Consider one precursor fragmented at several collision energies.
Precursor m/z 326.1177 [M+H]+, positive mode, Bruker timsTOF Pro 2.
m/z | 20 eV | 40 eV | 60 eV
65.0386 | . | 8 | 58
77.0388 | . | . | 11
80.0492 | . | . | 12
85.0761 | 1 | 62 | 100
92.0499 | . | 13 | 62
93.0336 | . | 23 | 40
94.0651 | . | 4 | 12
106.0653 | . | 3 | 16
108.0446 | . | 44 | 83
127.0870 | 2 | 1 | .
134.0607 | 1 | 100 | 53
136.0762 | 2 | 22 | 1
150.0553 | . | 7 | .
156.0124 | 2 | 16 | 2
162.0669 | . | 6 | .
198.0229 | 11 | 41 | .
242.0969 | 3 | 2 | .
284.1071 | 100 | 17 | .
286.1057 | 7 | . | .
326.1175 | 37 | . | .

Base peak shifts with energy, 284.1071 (C12H18N3O3S+) first, then 85.0761 (C4H9N2+) at the top of the ramp.
1. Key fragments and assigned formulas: 284.1071 C12H18N3O3S+; 198.0229 C8H8NO3S+; 156.0124 C6H6NO2S+; 136.0762 C8H10NO+; 134.0607 C8H8NO+; 108.0446 C6H6NO+; 106.0653 C7H8N+; 94.0651 C6H8N+
2. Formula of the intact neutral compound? C14H19N3O4S
3. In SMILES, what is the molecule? CC(=O)Nc1ccc(S(=O)(=O)N2CCN(C(C)=O)CC2)cc1
